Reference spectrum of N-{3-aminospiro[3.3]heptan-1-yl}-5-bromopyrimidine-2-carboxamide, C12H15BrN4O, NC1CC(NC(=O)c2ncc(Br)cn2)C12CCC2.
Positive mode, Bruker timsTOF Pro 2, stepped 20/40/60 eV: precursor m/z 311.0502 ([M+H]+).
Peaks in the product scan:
+++ > 30 %:
77.0382	91.0545	93.0706	156.9399	276.0099	278.0116	311.0500
++ 5–30 %:
67.0543	82.0653	110.0967	118.0633	184.9344	201.9616	296.0241
+ ≤ 5 %:
104.9328	118.0516
CCS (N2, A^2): 165.3
